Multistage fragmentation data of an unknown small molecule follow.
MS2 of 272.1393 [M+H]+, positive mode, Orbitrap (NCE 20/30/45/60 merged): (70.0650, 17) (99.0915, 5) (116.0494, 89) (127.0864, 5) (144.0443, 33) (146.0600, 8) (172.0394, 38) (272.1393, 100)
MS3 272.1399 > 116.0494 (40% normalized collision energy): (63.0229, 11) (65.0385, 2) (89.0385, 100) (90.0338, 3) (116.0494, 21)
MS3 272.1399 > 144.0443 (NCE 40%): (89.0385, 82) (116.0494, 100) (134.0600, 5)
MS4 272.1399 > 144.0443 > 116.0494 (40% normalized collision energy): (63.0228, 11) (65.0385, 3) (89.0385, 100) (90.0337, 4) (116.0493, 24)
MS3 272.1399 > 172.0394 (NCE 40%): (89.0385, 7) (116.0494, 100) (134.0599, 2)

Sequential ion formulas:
C15H18N3O2+ -(C7H12N2O2)-> C8H6N+
C15H18N3O2+ -(C6H12N2O)-> C9H6NO+ -(CO)-> C8H6N+
C15H18N3O2+ -(C5H12N2)-> C10H6NO2+
{"formula": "C15H17N3O2", "smiles": "CN(C(=O)c1cc(=O)[nH]c2ccccc12)C1CCNC1"}
